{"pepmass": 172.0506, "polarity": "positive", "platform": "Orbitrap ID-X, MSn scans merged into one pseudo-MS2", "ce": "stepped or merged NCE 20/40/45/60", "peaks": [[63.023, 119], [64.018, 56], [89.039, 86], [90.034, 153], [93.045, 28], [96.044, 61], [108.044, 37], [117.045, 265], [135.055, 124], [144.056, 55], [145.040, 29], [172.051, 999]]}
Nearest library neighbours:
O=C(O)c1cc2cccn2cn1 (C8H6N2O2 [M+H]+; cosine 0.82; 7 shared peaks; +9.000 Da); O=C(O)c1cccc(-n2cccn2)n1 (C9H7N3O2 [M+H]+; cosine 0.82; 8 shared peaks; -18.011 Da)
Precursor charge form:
[M+H-H2O]+
Anyone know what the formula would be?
C9H7N3O2
Peak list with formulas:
144.056 C8H6N3+; 108.044 C6H6NO+; 96.044 C5H6NO+; 90.034 C6H4N+; 63.023 C5H3+
Canonical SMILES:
O=C(O)c1cccnc1-n1cccn1
